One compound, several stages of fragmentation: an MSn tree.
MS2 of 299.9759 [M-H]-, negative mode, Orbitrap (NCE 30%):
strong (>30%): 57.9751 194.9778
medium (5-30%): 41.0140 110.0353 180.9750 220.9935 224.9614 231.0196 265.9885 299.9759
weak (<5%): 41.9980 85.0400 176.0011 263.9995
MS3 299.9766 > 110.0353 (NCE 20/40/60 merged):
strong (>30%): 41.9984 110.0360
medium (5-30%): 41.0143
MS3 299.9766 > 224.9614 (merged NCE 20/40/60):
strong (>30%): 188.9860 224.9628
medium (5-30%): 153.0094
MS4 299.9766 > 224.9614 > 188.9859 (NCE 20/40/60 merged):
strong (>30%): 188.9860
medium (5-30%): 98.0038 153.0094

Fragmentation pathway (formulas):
C11H8Cl2N3OS- -(C7H4Cl2S)-> C4H4N3O-
Which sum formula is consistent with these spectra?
C11H9Cl2N3OS
Assigned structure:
Cc1n[nH]c(SCc2ccc(Cl)cc2Cl)nc1=O
